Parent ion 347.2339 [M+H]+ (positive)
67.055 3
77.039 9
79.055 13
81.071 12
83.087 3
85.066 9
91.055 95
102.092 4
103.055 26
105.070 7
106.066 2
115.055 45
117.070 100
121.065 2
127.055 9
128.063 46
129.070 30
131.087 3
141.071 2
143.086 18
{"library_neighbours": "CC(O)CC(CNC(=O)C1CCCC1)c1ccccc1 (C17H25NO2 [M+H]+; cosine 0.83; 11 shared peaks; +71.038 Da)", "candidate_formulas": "C17H31FN2O4 (-0.5 ppm), C13H30N8OS (+0.9 ppm), C20H30N2O3 (+2.8 ppm), C13H27FN8O2 (+7.3 ppm), C25H30O (-8.8 ppm); 20 CHNOPSFCl formulas within 10 ppm", "formula": "C20H30N2O3", "precursor_ion": "C20H31N2O3+", "fragments": "129.070 C10H9+; 128.063 C10H8+; 117.070 C9H9+; 115.055 C9H7+; 91.055 C7H7+", "smiles": "C1(NC(=O)NC(c2ccccc2)C2(CO)CCCCC2)CCOCC1", "name": "1-{[1-(hydroxymethyl)cyclohexyl](phenyl)methyl}-3-(oxan-4-yl)urea", "instrument": "Bruker timsTOF Pro 2", "collision_energy": "60 eV", "ccs": "186.9"}
